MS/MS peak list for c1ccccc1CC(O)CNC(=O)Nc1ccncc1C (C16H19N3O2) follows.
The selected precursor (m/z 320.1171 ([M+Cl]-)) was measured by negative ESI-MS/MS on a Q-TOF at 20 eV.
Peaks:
mz = 107.0616,176.0721,284.1399,320.1171
int = 13,100,22,10
CCS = 249.4
